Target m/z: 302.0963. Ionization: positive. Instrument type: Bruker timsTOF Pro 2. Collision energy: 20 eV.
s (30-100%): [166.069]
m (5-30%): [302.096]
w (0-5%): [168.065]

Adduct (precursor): [M+H]+. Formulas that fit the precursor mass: C15H12F5N (+0.1 ppm), C15H15N3O2S (+1.7 ppm), C9H15ClF3N5O (-9.0 ppm); 45 CHNOPSFCl formulas within 10 ppm. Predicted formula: C15H15N3O2S. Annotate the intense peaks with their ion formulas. 166.069 C9H12NS+. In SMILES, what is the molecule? O=c1oc2cccnc2n1Cc1csc(C2CCCC2)n1.
